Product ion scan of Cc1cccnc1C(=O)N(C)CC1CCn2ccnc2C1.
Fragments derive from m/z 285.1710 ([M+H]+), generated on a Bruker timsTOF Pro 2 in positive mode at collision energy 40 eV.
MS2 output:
92.050  100 = C6H6N+, 120.045  8 = C7H6NO+, 133.076  8 = C8H9N2+, 135.092  59 = C8H11N2+, 239.130  48 = C14H15N4+, 254.129  14 = C15H16N3O+, 267.161  35 = C16H19N4+, 285.172  12 = C16H21N4O+
